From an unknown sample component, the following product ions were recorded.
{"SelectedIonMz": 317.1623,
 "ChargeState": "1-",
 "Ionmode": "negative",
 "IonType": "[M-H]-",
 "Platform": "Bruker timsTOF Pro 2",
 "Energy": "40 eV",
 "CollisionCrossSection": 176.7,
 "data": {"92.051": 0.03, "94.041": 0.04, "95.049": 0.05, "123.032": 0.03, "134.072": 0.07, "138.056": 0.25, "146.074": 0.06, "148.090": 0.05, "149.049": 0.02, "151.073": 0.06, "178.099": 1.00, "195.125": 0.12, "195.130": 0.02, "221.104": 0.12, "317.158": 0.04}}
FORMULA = C16H22N4O3
NAME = 1-(2,4-dimethylfuran-3-carbonyl)-2-[3-(methoxymethyl)-1H-1,2,4-triazol-5-yl]piperidine
SMILES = COCc1n[nH]c(C2CCCCN2C(=O)c2c(C)coc2C)n1
